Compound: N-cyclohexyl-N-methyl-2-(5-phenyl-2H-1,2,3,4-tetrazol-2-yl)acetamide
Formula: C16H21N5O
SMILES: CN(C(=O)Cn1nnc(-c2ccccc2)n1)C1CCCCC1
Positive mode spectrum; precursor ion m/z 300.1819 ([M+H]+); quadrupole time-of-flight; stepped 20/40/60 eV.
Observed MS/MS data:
| m/z | rel. int. | ion |
|---|---|---|
| 154.1236 | 100 | C9H16NO+ |
| 112.1128 | 52 | C7H14N+ |
| 300.1825 | 42 | C16H22N5O+ |
| 126.1285 | 38 | C8H16N+ |
| 83.0858 | 18 | C6H11+ |
| 74.0603 | 7 | C3H8NO+ |
| 81.0703 | 6 | C6H9+ |
| 70.0656 | 5 | C4H8N+ |
| 72.0447 | 4 | C3H6NO+ |
| 190.0984 | 3 |  |
| 79.0545 | 2 | C6H7+ |
